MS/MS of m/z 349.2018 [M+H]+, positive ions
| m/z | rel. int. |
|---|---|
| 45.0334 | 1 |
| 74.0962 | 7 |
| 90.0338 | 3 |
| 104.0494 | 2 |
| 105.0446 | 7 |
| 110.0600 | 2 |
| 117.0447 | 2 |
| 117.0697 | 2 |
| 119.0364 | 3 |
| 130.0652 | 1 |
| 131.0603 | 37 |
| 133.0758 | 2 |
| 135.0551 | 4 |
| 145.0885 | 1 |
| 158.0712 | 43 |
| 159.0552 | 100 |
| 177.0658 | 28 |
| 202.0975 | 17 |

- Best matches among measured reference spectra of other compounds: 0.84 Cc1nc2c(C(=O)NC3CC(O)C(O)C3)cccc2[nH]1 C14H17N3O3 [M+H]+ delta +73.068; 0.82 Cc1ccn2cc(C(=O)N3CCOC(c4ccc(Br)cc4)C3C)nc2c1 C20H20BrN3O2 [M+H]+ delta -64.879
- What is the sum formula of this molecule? C21H24N4O
- Which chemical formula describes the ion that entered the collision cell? C21H25N4O+
- Predicted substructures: amide, secondary amine, benzene ring, pyridine, piperazine, imidazole
- Compound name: 2-(4-ethylphenyl)-1-{3-methylimidazo[1,5-a]pyridine-1-carbonyl}piperazine
- Assigned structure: C(C)c1ccc(C2CNCCN2C(=O)c2nc(C)n3ccccc23)cc1
- Instrument: Orbitrap ID-X
- Which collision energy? NCE 60%
